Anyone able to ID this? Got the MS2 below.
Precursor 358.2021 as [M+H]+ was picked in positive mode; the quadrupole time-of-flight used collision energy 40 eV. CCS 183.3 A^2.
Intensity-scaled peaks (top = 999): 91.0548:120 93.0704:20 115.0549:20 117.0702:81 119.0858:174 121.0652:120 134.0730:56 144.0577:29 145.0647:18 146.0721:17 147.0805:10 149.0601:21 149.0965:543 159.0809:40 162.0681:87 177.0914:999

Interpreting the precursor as [M+H]+ gives M = 358.2021 - 1.0073, i.e. 357.1948 Da.
How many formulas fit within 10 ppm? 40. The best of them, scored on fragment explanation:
C14H27N7O2S +0.4 ppm, 99%
C21H27NO4 +2.3 ppm, 99%
C15H28N5O3P +5.2 ppm, 99%
C14H24FN7O3 +6.6 ppm, 99%
C17H23N7O2 +9.8 ppm, 99%
Explained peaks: C21H27NO4 ties C17H23N7O2. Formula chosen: C21H27NO4 (+2.3 ppm, RDBE 9).
Taking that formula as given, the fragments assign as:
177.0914 C11H13O2+, loss of C10H15NO2
149.0965 C10H13O+, loss of C11H15NO3
121.0652 C8H9O+, loss of C13H19NO3
119.0858 C9H11+, loss of C12H17NO4
91.0548 C7H7+, loss of C14H21NO4; benzyl/tropylium
Cleaved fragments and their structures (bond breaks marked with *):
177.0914 *Cc1cc(OC)cc2c1OC(C)C2
149.0965 *Cc1cc(*)cc2c1OC(C)C2
121.0652 *Cc1ccccc1OC
91.0548 *Cc1ccccc1*
The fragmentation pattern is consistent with COc1cc2c(c(CN(CCO)Cc3ccccc3OC)c1)OC(C)C2, formula C21H27NO4.
